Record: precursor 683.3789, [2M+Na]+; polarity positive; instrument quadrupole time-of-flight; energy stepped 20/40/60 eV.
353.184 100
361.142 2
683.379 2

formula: C19H26N2O3
rdbe: 8
